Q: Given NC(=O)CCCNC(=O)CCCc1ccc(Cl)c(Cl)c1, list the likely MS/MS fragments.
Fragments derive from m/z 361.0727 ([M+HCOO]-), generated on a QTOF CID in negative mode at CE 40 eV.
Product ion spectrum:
125.0720 999 C6H9N2O-
158.9771 248 C7H5Cl2-
137.0723 197 C7H9N2O-
315.0682 55 C14H17Cl2N2O2-
143.0850 55
297.0573 50 C14H15Cl2N2O-
155.0841 28 C7H11N2O2-
84.0461 26 C4H6NO-
Ion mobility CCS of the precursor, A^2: 185.7
